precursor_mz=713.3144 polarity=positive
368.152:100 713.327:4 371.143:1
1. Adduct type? [2M+Na]+
2. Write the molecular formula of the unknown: C17H23N5OS
3. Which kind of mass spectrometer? Bruker timsTOF Pro 2
4. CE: 20 eV
5. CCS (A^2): 273.9
